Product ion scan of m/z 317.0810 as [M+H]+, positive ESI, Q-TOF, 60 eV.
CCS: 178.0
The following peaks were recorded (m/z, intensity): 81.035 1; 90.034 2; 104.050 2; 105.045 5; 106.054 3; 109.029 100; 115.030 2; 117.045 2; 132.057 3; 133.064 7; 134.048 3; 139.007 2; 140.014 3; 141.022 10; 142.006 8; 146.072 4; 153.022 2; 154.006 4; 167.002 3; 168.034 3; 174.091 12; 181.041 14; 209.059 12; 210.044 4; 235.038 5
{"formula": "C15H13ClN4O2", "smiles": "Cc1nc(-c2ccc(NC(=O)c3ccoc3C)cc2Cl)n[nH]1"}
